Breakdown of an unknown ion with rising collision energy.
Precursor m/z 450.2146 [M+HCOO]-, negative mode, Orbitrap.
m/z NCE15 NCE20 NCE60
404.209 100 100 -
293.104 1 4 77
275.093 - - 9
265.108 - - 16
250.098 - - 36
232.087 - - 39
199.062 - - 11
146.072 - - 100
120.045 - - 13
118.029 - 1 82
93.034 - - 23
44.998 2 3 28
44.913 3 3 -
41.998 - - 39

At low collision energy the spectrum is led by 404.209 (C23H26N5O2-); at high energy, 146.072 (C8H8N3-) takes over.
FRAGMENTS	404.209 C23H26N5O2-, 293.104 C16H13N4O2-, 265.108 C15H13N4O-, 250.098 C15H12N3O-, 199.062 C10H7N4O-, 146.072 C8H8N3-, 120.045 C7H6NO-, 118.029 C7H4NO-
FORMULA	C23H27N5O2
SMILES	N(C(=O)c1cc(C)nc2n[nH]c(C)c12)C1CC2(CCN(C)CC2)Oc2ccccc21
